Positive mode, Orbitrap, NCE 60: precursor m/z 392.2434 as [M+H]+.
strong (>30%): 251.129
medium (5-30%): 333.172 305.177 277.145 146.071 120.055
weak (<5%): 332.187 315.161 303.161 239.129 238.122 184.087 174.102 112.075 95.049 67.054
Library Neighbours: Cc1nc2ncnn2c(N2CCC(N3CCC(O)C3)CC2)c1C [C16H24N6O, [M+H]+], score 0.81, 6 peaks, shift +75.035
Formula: C23H29N5O
Smiles: Cc1ccc(-c2cc3c(N4CCC(C(=O)NC(C)C)CC4)nccn3n2)c(C)c1
Name: 1-[2-(2,4-DIMETHYLPHENYL)PYRAZOLO[1,5-A]PYRAZIN-4-YL]-N-(PROPAN-2-YL)PIPERIDINE-4-CARBOXAMIDE
